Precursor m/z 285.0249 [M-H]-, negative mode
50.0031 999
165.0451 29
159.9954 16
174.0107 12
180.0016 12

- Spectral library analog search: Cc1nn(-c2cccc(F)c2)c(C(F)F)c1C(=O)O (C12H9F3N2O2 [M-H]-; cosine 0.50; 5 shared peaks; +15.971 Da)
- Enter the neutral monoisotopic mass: 286.0321
- Deduce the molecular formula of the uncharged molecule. C12H9ClF2N2O2
- Total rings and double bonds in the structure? 8
- Instrument: Orbitrap ID-X
- Which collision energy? NCE 60
